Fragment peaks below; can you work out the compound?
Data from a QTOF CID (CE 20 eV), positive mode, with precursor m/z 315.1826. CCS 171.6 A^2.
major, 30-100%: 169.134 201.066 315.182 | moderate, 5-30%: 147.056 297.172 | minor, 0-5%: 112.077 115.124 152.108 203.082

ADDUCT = [M+H]+
FORMULA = C17H22N4O2
GROUPS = amide, secondary amine, benzene ring, piperazine, pyrimidine
SMILES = CC1CN(C(=O)CCn2cnc3ccccc3c2=O)CC(C)N1
